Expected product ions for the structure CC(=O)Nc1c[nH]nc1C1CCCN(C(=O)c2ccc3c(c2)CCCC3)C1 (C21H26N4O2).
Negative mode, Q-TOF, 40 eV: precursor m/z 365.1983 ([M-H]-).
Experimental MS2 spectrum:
large (> 30 %) | 136.0883 [C7H10N3-], 174.0927 [C11H12NO-], 178.0988 [C9H12N3O-], 190.0982 [C10H12N3O-], 207.1247 [C10H15N4O-], 365.1984 [C21H25N4O2-]
medium (5–30 %) | 148.0868 [C8H10N3-], 323.1890 [C19H23N4O-]
small (≤ 5 %) | 108.0195 [C4H2N3O-], 119.0611 [C7H7N2-], 132.0564 [C7H6N3-], 148.0528 [C7H6N3O-]
